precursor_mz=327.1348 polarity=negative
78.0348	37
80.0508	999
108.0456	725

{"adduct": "[M-H]-", "formula": "C18H20N2O4", "precursor_ion": "C18H19N2O4-", "smiles": "c1ccccc1C(CC)(CNC(=O)c1ccn(C)c(=O)c1)C(=O)O", "name": "2-{[(1-methyl-2-oxo-1,2-dihydropyridin-4-yl)formamido]methyl}-2-phenylbutanoic acid", "instrument": "Bruker timsTOF Pro 2", "collision_energy": "60 eV", "ccs": "181.5"}
